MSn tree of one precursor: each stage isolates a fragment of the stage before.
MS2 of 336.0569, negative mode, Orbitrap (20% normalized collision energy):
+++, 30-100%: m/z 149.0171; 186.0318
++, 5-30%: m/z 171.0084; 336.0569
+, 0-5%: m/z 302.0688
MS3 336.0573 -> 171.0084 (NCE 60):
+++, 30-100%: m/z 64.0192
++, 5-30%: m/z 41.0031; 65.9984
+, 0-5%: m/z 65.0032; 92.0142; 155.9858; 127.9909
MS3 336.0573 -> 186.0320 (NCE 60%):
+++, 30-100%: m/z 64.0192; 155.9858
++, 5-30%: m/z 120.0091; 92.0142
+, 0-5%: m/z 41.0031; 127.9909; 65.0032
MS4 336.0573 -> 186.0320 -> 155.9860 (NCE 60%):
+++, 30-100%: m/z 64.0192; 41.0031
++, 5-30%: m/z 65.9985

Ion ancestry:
C15H15ClN3O2S- -(C8H9N2S)-> C7H6ClNO2-
C15H15ClN3O2S- -(C7H6N2S)-> C8H9ClNO2- -(C2H6)-> C6H3ClNO2-
ADDUCT	[M-H]-
FORMULA	C15H16ClN3O2S
SMILES	COc1cc(NC(=S)NCc2cccnc2)c(OC)cc1Cl
